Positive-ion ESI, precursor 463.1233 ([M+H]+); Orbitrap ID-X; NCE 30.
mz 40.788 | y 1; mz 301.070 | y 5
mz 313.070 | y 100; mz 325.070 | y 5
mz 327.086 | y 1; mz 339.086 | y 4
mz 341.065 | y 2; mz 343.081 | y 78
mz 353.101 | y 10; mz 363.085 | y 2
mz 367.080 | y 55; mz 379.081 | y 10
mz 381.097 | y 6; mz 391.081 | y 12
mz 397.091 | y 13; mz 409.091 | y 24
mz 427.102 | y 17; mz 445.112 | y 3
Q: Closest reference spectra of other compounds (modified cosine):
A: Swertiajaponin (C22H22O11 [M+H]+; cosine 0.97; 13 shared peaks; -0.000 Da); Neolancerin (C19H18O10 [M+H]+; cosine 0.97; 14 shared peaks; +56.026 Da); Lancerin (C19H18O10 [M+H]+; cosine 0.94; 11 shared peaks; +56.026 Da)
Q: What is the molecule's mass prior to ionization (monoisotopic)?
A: 462.1162
Q: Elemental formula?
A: C22H22O11
Q: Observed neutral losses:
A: H4O2 (two waters) to 427.102
Q: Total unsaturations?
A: 12
Q: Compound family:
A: Phenylpropanoids and polyketides > Flavonoids
Q: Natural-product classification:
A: Shikimates and Phenylpropanoids; Flavonoids; Flavones
Q: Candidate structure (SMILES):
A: COc1cc(-c2cc(=O)c3c(O)c(C4OC(CO)C(O)C(O)C4O)c(O)cc3o2)ccc1O
Q: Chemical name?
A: Isoscoparin
Q: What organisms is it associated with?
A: Isatis tinctoria, Gentiana sino-ornata, Gentiana orbicularis, among others
